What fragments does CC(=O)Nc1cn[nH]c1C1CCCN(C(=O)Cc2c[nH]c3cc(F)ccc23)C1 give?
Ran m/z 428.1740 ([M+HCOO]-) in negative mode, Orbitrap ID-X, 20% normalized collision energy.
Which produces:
174.0352 189
207.1244 147 C10H15N4O-
382.1685 999 C20H21FN5O2-
